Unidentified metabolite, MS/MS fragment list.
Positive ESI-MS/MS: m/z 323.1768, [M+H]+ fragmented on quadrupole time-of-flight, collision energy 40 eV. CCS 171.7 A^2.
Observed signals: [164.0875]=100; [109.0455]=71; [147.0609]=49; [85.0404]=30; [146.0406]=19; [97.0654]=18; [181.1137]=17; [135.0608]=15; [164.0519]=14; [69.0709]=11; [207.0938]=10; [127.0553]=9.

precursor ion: C17H24FN2O3+
diagnostic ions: 109.0455 = fluorobenzyl
formula: C17H23FN2O3
rdbe: 7
smiles: CCC(CC)(C(=O)O)C(=O)N1CC(N)C(c2ccccc2F)C1
